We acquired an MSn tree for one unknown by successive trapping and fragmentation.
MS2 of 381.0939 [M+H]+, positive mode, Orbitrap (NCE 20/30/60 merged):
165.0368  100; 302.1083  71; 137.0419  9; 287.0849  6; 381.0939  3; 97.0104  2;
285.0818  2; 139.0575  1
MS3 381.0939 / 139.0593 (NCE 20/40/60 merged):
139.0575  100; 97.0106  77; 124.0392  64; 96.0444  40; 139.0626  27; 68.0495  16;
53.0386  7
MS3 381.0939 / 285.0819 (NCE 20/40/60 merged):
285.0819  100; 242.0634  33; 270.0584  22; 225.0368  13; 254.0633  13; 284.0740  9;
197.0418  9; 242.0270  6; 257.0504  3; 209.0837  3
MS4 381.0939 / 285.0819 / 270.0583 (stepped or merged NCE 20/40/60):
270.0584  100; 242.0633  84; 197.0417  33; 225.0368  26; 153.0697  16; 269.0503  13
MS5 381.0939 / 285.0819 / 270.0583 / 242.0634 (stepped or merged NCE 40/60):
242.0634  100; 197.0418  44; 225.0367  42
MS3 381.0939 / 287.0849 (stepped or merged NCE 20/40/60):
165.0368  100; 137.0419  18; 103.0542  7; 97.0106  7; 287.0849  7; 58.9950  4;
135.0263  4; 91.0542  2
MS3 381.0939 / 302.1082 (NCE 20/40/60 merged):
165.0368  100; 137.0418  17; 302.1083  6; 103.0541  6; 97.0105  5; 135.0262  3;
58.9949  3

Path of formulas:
C17H21N2O4S2+, minus CH6NO2S gives C16H15NO2S+, minus CH3 gives C15H12NO2S+, minus CO gives C14H12NOS+
C17H21N2O4S2+, minus C2H6O2S gives C15H15N2O2S+
C17H21N2O4S2+, minus CH3O2S gives C16H18N2O2S+
1. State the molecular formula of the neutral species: C17H20N2O4S2
2. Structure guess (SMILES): COc1ccc(NC(=O)c2csc3c2CCCC3)cc1NS(C)(=O)=O
